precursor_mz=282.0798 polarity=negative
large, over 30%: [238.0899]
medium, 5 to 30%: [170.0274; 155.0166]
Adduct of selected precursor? [M-H]-
Formulas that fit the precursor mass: C6H12ClF2N9 (-0.5 ppm), C7H18N5O3PS (+1.0 ppm), C10H15F2NO6 (+1.2 ppm), C13H17NO4S (-2.7 ppm); 11 CHNOPSFCl formulas within 5 ppm
Suggest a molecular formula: C13H17NO4S
Can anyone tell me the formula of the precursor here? C13H16NO4S-
Write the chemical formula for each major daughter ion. 238.0899 C12H16NO2S-; 170.0274 C7H8NO2S-; 155.0166 C7H7O2S-
Substructures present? carboxylic acid; sulfonamide; benzene ring; piperidine
Molecular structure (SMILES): N1(S(=O)(=O)c2ccc(C)cc2)CCCC(C(=O)O)C1
MS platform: Orbitrap ID-X
Which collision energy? NCE 30
